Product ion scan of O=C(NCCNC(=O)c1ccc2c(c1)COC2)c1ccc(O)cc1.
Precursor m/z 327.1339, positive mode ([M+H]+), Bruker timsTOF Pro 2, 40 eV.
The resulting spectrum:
121.029:100% C7H5O2+ | 190.087:64% C11H12NO2+ | 147.045:24% C9H7O2+ | 119.049:17% C8H7O+ | 93.033:13% C6H5O+ | 164.071:7% C9H10NO2+ | 91.054:7% C7H7+ | 189.104:4% C11H13N2O+ | 163.088:4% C9H11N2O+
